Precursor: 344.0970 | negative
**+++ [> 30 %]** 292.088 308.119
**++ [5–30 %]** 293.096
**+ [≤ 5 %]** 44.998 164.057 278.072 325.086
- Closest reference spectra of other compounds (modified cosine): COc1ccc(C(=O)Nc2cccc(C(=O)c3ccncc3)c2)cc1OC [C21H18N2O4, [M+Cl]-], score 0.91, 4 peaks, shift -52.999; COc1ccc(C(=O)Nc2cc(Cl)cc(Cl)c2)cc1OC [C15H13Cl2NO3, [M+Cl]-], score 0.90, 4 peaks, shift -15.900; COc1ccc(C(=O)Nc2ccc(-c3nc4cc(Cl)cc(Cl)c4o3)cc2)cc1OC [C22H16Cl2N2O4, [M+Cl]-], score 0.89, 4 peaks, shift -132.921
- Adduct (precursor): [M+Cl]-
- Candidate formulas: C11H24N3O3PS (0.0 ppm), C18H16FN3O (-0.5 ppm), C12H24ClN3O2S (-0.6 ppm), C8H14F3N9O (+0.8 ppm), C20H20ClN (-2.7 ppm); 16 CHNOPSFCl formulas within 5 ppm
- What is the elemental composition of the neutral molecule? C18H16FN3O
- What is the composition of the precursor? C18H16ClFN3O-
- Fragment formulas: 308.119 C18H15FN3O-; 293.096 C17H12FN3O-; 292.088 C17H11FN3O-
- What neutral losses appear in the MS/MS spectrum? ClH (hydrogen chloride) to 308.119
- Can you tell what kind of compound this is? Isoquinolones and derivatives
- Connectivity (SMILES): [nH]1c(C(C)(C)C)nc2c3cc[nH]c(=O)c3c3cc(F)ccc3c12
- Record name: Pyridone 6
- MS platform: Orbitrap ID-X
- CE: merged NCE 15/20/60
